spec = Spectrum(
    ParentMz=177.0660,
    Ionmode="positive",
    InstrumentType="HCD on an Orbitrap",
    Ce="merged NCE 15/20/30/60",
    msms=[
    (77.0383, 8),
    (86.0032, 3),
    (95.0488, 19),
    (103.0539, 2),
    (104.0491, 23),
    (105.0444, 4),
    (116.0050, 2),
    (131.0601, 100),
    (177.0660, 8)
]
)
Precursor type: [M+H]+
Exact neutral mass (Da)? 176.0586
Give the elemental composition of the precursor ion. C9H9N2O2+
Fragment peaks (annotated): 131.0601 C8H7N2+; 77.0383 C6H5+
Give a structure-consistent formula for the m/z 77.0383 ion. C6H5+
Neutral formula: C9H8N2O2
From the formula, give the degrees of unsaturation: 7
Q: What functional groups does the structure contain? carboxylic acid, benzene ring, pyrazole
Structure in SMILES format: O=C(O)Cc1[nH]nc2ccccc12
Q: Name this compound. 2-(1H-indazol-3-yl)acetic acid
